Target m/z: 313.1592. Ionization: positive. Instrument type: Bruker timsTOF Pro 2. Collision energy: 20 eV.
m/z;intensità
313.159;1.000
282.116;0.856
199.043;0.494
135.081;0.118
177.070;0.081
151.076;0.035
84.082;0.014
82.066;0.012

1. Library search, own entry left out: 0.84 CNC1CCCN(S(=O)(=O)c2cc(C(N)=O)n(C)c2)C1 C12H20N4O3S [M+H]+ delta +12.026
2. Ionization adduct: [M+H]+
3. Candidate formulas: C15H24N2O3S (+3.7 ppm), C15H24F4S (-5.0 ppm), C9H25N6O2PS (+7.0 ppm), C20H24OS (-9.2 ppm), C16H25O4P (+9.2 ppm); 35 CHNOPSFCl formulas within 10 ppm
4. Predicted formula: C15H24N2O3S
5. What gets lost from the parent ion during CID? CH5N (methylamine) to 282.116
6. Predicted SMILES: CNC1CCCN(S(=O)(=O)c2c(C)cc(OC)cc2C)C1
